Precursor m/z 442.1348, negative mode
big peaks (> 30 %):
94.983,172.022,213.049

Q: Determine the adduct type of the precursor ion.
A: [M-H]-
Q: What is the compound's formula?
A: C24H21N5O2S
Q: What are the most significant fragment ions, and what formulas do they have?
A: 213.049 C12H9N2S-
Q: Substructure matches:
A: amide, benzene ring, thiophene, pyrazole
Q: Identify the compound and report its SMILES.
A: c1cccc(-n2c(=O)c(NC(=O)c3cc4c(C)nn(-c5ccccc5)c4s3)c(C)n2C)c1
Q: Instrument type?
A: Orbitrap ID-X
Q: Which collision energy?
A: 60% (normalized)
